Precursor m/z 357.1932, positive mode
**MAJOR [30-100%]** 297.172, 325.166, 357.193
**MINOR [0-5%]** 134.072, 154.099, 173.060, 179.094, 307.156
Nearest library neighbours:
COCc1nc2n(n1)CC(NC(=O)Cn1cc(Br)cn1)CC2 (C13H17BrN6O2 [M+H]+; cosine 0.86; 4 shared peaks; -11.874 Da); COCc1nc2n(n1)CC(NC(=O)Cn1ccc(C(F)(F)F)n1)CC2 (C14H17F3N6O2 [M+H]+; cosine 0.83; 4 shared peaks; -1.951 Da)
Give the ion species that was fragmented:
[M+H]+
Monoisotopic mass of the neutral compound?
356.1848
Best-fit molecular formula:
C19H24N4O3
Which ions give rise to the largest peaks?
325.166 C18H21N4O2+; 297.172 C17H21N4O+; 134.072 C7H8N3+
SMILES:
COCc1nc2n(n1)CC(NC(=O)C1CCc3ccc(OC)cc31)CC2
Which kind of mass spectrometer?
Bruker timsTOF Pro 2
Which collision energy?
20 eV
Collision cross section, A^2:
185.9
